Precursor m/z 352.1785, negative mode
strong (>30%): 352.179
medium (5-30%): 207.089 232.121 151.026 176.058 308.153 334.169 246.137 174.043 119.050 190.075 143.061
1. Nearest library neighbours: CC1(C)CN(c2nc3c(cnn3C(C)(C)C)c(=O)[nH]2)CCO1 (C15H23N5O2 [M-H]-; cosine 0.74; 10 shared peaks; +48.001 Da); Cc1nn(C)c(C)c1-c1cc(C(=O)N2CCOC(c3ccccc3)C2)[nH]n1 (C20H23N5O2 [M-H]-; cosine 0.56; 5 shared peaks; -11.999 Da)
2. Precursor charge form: [M-H]-
3. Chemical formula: C19H23N5O2
4. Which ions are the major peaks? 334.169 C19H20N5O-, 308.153 C17H18N5O-, 246.137 C12H16N5O-, 232.121 C11H14N5O-, 190.075 C8H8N5O-, 176.058 C7H6N5O-, 174.043 C7H4N5O-, 119.050 C8H7O-
5. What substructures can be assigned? benzene ring, morpholine, pyrazole, pyrimidine
6. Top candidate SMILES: CC(C)(C)n1ncc2c(=O)[nH]c(N3CCOC(c4ccccc4)C3)nc21
7. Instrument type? Bruker timsTOF Pro 2
8. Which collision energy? 20/40/60 eV combined
9. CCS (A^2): 192.0
